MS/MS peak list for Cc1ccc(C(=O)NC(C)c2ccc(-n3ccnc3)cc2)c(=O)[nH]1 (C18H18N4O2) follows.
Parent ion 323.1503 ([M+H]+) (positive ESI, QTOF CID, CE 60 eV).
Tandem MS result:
105.058=100
173.095=71
171.092=60 "C11H11N2+"
172.092=47
188.119=36 "C11H14N3+"
145.076=23 "C9H9N2+"
69.045=21 "C3H5N2+"
104.050=21
144.069=11 "C9H8N2+"
136.040=5 "C7H6NO2+"
118.066=5 "C8H8N+"
156.068=4 "C10H8N2+"
130.065=4 "C9H8N+"
78.047=3 "C6H6+"
91.055=3 "C7H7+"
144.081=3
77.039=2 "C6H5+"
Collision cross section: 190.5
